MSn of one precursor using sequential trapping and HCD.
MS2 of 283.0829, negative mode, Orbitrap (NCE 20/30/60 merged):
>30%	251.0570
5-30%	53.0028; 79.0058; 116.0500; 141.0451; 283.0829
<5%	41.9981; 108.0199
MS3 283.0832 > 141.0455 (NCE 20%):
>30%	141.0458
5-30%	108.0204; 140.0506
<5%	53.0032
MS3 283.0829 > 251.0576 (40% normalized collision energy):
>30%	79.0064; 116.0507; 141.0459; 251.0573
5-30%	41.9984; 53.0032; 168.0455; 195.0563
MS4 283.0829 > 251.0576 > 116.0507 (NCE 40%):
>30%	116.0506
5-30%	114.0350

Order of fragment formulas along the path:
C14H11N4O3- -(C5H6N2O3)-> C9H5N2-
C14H11N4O3- -(CH4O)-> C13H7N4O2- -(C5HN3O2)-> C8H6N-
Adduct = [M-H]-
Formula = C14H12N4O3
Smiles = COC(=O)c1[nH]ncc1NC(=O)c1ccc2cc[nH]c2c1
